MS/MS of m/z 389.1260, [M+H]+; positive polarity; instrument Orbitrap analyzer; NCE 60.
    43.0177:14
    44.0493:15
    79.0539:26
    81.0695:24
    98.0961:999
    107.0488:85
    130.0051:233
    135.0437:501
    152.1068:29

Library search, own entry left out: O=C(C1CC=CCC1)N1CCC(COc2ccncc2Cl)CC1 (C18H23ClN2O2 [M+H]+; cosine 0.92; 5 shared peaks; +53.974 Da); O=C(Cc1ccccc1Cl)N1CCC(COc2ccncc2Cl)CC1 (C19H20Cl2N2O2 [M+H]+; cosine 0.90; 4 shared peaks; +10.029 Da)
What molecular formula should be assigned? C20H21ClN2O4
Top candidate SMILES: O=C(C1COc2ccccc2O1)N1CCC(COc2ccncc2Cl)CC1
Identify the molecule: 3-chloro-4-{[1-(2,3-dihydro-1,4-benzodioxine-2-carbonyl)piperidin-4-yl]methoxy}pyridine
